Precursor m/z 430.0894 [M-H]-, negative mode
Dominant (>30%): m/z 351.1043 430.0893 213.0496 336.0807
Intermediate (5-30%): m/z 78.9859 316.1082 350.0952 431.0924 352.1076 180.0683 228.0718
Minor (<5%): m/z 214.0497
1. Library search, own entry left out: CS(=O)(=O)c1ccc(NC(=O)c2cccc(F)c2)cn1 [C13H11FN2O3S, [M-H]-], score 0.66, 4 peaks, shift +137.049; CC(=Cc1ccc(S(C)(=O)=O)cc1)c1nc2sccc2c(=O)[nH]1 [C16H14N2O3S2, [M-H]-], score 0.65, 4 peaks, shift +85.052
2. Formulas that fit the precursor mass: C15H19ClF5N5S (-0.7 ppm), C20H21N3O4S2 (-1.6 ppm), C13H27ClN5O3PS2 (-3.4 ppm), C16H21N3O9S (-7.4 ppm), C15H27FNO6PS2 (-8.0 ppm); 246 CHNOPSFCl formulas within 10 ppm
3. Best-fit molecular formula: C20H21N3O4S2
4. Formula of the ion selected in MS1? C20H20N3O4S2-
5. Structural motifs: amide, aniline nitrogen, sulfonamide, benzene ring, furan, thiazole
6. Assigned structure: CC1Cc2cc(-c3csc(CC(=O)NCc4ccco4)n3)ccc2N1S(C)(=O)=O
7. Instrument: Bruker timsTOF Pro 2
8. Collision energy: stepped 20/40/60 eV
9. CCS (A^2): 206.1
